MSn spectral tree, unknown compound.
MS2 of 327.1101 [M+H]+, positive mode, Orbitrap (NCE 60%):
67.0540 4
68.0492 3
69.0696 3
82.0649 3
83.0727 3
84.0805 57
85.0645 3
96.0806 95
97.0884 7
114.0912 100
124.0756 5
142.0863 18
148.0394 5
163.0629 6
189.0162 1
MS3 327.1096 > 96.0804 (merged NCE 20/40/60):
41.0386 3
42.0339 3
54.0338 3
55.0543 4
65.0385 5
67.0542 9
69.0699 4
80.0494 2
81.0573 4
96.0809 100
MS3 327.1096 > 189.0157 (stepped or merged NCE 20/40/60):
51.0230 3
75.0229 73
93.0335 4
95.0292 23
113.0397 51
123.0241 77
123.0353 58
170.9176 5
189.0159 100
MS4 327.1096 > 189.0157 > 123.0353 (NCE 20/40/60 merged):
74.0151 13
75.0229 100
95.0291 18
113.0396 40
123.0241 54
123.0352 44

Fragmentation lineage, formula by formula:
C15H20ClN2O4+ -(C9H10ClNO4)-> C6H10N+
Q: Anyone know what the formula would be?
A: C15H19ClN2O4
Q: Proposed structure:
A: COc1ccc(NC(=O)CN2CCCC2(C)C(=O)O)cc1Cl
